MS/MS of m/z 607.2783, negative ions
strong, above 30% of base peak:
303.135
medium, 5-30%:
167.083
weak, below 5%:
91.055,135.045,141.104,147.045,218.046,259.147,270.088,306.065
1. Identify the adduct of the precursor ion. [2M-H]-
2. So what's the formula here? C16H20N2O4
3. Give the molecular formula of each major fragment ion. 303.135 C16H19N2O4-; 218.046 C11H8NO4-; 167.083 C8H11N2O2-; 135.045 C8H7O2-; 91.055 C7H7-
4. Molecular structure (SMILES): C1CCCN(C(=O)CNC(=O)Cc2cccc(C(=O)O)c2)C1
5. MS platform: Bruker timsTOF Pro 2
6. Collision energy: stepped 20/40/60 eV
7. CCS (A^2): 230.8
